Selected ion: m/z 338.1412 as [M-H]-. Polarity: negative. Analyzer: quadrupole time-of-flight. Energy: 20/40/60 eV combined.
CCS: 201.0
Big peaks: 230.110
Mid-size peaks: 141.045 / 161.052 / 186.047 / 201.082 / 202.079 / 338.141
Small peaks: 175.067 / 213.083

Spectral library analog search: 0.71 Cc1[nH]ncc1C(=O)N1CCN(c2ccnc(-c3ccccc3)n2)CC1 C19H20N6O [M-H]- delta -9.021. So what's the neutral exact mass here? 339.1495. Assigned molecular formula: C18H18FN5O. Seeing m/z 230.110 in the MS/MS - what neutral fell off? C5H4N2O. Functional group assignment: amide, benzene ring, pyrrolidine, imidazole, pyrazole, aryl fluoride. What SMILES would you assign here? O=C(Cc1ccn[nH]1)N1CCCC1c1nc(-c2ccccc2F)c[nH]1.
